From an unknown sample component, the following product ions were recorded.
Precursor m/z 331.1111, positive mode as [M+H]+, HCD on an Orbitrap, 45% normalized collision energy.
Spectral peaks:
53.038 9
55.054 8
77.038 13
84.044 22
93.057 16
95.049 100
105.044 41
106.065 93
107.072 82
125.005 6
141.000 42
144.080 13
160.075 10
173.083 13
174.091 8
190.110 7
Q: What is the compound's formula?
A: C17H18N2O3S
Q: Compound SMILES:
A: O=C1CC(CNS(=O)(=O)c2ccccc2)CN1c1ccccc1
